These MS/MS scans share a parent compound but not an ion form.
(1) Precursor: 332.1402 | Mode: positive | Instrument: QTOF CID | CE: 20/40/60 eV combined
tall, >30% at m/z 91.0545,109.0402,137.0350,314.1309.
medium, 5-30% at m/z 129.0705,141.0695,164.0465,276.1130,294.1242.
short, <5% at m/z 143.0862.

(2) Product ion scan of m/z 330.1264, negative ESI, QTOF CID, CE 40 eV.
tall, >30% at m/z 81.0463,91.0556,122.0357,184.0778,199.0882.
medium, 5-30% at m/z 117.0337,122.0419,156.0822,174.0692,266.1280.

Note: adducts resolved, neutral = 331.1329 from 332.1402 as [M+H]+, 331.1337 from 330.1264 as [M-H]-.
1. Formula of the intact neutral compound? C17H18FN3O3
2. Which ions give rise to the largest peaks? from the [M-H]- precursor, 266.1280 C16H16N3O-, 156.0822 C11H10N-, 122.0357 C5H4N3O-, 91.0556 C7H7-, 81.0463 C4H5N2-
3. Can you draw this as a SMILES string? Cn1ncc(C(=O)O)c1C(=O)N1CC(F)C(Cc2ccccc2)C1
